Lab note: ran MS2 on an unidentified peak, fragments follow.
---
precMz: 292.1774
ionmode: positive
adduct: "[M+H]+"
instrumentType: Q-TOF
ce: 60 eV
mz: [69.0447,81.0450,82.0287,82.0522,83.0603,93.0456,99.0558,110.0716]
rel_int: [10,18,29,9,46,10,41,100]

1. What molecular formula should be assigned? C14H21N5O2
2. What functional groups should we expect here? amide, aniline nitrogen, pyrazole
3. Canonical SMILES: Cc1cc(NC(=O)C(C)Nc2cnn(C(C)(C)C)c2)on1
